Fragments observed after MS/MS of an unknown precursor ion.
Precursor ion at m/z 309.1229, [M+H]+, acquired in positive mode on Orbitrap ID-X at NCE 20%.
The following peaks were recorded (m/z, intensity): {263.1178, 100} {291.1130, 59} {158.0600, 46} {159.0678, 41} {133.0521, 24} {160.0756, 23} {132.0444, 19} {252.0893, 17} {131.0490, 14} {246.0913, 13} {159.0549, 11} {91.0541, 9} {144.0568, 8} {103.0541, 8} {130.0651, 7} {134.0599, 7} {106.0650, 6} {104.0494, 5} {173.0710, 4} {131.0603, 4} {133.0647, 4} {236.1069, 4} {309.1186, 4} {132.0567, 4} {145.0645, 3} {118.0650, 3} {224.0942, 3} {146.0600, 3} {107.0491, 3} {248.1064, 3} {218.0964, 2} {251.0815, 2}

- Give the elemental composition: C18H16N2O3
- Which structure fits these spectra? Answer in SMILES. C#CCOc1ccccc1C=NNC(=O)C(O)c1ccccc1
